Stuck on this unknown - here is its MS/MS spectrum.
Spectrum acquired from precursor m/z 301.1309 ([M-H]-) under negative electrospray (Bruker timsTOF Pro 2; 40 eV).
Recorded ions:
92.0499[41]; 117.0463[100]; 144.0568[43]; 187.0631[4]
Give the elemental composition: C15H18N4O3
Compound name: 3-methyl-3-[(2-phenyl-2H-1,2,3-triazol-4-yl)formamido]pentanoic acid
Any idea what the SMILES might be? c1ccccc1-n1ncc(C(=O)NC(C)(CC)CC(=O)O)n1
